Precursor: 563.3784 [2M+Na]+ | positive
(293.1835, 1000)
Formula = C14H26N2O3
Fragments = 293.1835 C14H26N2NaO3+
Instrument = Bruker timsTOF Pro 2
Collision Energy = stepped 20/40/60 eV
Ccs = 260.0
